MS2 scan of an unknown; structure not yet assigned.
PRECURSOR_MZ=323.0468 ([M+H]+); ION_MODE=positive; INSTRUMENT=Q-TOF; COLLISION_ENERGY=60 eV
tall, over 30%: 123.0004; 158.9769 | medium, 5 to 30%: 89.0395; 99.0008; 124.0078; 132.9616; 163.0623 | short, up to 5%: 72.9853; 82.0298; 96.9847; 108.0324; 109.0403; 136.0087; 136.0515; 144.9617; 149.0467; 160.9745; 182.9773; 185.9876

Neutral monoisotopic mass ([M+H]+): 323.0468 - 1.0073 = 322.0395 Da
101 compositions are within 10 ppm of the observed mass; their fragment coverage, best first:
C9H9ClF2N6O3 +0.8 ppm, 100%
C11H13Cl2FN4O2 -1.4 ppm, 100%
C14H12Cl2N4O +2.2 ppm, 99%
Tied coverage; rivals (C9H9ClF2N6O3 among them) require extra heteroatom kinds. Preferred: C14H12Cl2N4O, +2.2 ppm, RDBE 10.
Sub-formulas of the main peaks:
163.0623 C7H7N4O+, loss of C7H6Cl2
158.9769 C7H5Cl2+, loss of C7H8N4O
124.0078 C7H5Cl+, loss of C7H8ClN4O
123.0004 C7H4Cl+, loss of C7H9ClN4O
89.0395 C7H5+, loss of C7H8Cl2N4O
Substructures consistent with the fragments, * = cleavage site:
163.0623 *N(C)c1ncnc2onc(C)c12
158.9769 *Cc1cccc(Cl)c1Cl
Verdict: Cc1noc2ncnc(N(C)Cc3cccc(Cl)c3Cl)c12 (formula C14H12Cl2N4O).
